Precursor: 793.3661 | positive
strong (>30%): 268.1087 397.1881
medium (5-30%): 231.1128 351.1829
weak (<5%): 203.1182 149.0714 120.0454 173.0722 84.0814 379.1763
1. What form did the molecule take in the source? [2M+H]+
2. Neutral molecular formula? C21H24N4O4
3. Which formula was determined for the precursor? C42H49N8O8+
4. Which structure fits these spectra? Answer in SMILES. Cn1nc(C(=O)Nc2cccc(C(=O)N3CCCCC3C(=O)O)c2)cc1C1CC1
5. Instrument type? Bruker timsTOF Pro 2
6. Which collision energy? stepped 20/40/60 eV
7. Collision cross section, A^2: 283.8
